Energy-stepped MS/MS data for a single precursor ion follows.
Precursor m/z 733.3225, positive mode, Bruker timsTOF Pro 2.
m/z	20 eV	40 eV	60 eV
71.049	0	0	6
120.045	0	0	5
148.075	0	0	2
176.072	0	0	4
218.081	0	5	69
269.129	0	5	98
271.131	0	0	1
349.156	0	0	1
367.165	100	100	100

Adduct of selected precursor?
[2M+H]+
What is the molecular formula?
C21H22N2O4
Suggested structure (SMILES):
C1CCOC1C(=O)Nc1cccc(C(=O)N2CCc3ccc(O)cc3C2)c1
